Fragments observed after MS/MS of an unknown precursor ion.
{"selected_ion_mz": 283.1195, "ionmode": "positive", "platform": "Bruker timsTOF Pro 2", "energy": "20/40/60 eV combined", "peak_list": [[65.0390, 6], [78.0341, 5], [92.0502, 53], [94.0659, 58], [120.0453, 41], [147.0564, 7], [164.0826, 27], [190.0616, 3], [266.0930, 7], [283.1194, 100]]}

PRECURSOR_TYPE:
[M+H]+
Monoisotopic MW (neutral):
282.1117
Parent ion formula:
C15H15N4O2+
Which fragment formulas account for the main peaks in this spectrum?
266.0930 C15H12N3O2+, 164.0826 C8H10N3O+, 120.0453 C7H6NO+, 94.0659 C6H8N+, 92.0502 C6H6N+
The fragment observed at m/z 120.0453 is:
C7H6NO+
Neutral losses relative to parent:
H3N (ammonia) to 266.0930
State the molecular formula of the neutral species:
C15H14N4O2
IHD?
11
Identify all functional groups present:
amide, pyridine, furan, pyrimidine
Structural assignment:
Cc1ncccc1C(=O)Nc1ncnc2oc(C)c(C)c12
